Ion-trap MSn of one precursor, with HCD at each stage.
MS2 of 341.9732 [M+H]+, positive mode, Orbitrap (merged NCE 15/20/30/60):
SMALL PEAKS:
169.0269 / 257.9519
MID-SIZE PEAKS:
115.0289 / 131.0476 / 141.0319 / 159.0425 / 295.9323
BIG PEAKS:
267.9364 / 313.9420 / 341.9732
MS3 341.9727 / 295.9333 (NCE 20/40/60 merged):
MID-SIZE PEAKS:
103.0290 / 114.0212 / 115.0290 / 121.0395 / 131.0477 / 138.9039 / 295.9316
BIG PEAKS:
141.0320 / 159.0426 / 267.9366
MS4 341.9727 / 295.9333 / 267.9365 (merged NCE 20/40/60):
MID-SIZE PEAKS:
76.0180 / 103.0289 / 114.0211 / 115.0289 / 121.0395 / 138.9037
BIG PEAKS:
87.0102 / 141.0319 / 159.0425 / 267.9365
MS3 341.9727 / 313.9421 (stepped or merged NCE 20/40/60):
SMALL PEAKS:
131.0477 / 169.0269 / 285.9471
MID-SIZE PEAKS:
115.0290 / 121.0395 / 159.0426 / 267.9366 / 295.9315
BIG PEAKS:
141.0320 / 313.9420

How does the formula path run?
C11H9IN3O2+, minus C2H6O gives C9H3IN3O+, minus CO gives C8H3IN3+
C11H9IN3O2+, minus C2H4 gives C9H5IN3O2+
Q: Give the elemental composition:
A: C11H8IN3O2
Q: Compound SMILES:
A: CCOC(=O)c1nc2c(C#N)cccn2c1I
